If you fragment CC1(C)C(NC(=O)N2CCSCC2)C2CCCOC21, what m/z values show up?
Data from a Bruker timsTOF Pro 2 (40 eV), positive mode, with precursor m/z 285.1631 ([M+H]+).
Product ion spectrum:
mass/charge  RA
76.022       0.22
79.054       0.02
87.027       0.04
91.055       0.02
93.071       0.06
95.086       0.05
97.066       0.07
104.053      1.00
121.103      0.02
130.033      0.26
139.112      0.07
Collision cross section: 165.8
